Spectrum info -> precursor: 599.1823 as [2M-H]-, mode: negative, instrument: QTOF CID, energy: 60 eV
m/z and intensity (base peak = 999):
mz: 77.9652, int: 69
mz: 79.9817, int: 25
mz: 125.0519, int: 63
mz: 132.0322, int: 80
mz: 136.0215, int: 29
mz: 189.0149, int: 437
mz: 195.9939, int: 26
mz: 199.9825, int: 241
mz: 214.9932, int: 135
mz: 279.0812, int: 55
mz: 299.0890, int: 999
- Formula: C13H17FN2O3S
- Fragmentation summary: 214.9932 C7H4FN2O3S-, 199.9825 C7H3FNO3S-, 77.9652 NO2S-
- Functional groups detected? amide; sulfonamide; benzene ring; aryl fluoride
- Identify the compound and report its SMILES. C=C(C)CC(C)C(=O)Nc1ccc(F)c(S(N)(=O)=O)c1
